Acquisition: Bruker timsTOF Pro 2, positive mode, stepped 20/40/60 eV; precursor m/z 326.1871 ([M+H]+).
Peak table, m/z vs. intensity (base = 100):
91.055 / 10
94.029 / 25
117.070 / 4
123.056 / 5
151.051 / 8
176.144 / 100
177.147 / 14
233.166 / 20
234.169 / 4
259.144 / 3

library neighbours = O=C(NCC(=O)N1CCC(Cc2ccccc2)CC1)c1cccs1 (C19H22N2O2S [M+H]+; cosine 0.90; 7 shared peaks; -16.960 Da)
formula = C19H23N3O2
fragments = 233.166 C14H21N2O+; 176.144 C12H18N+; 151.051 C7H7N2O2+; 123.056 C6H7N2O+; 117.070 C9H9+; 94.029 C5H4NO+; 91.055 C7H7+
diagnostic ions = 91.055 = benzyl/tropylium
groups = amide; benzene ring; piperidine
smiles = O=C(NCC(=O)N1CCC(Cc2ccccc2)CC1)c1ccc[nH]1
name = N-[2-(4-benzylpiperidin-1-yl)-2-oxoethyl]-1H-pyrrole-2-carboxamide
